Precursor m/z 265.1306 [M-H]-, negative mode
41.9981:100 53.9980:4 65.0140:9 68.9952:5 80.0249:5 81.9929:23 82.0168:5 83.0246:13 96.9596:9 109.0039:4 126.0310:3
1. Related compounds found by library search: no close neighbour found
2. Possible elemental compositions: C12H18N4O3 (-0.1 ppm), C10H20F2N4S (+0.8 ppm), C7H19ClN8O (+3.2 ppm), C9H19FN4O4 (-4.3 ppm), C11H22O7 (+5.0 ppm); 6 CHNOPSFCl formulas within 5 ppm
3. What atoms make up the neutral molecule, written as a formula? C12H18N4O3
4. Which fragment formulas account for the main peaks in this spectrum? 83.0246 C3H3N2O-; 82.0168 C3H2N2O-; 80.0249 C3H2N3-; 65.0140 C3HN2-; 41.9981 CNO-
5. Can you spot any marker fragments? 41.9981 = cyanate
6. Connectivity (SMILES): CN(C(=O)c1[nH]c(=O)[nH]c(=O)c1N)C1CCCCC1
7. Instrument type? Orbitrap ID-X
8. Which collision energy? NCE 60
